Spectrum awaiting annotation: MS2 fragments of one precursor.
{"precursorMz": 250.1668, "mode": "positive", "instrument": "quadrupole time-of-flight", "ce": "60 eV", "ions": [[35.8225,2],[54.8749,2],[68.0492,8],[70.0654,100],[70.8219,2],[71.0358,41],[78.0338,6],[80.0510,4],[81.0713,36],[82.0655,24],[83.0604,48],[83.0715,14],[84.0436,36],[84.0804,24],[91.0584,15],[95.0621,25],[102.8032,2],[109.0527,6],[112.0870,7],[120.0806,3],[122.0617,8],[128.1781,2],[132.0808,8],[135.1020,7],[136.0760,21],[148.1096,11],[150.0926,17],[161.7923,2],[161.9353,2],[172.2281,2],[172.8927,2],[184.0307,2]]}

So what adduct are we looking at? [M+H]+
What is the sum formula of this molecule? C12H19N5O
Anyone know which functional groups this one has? amide, pyrrolidine
Structure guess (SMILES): CC1(C)CC(C(=O)N2CCCC2c2nnn[nH]2)C1
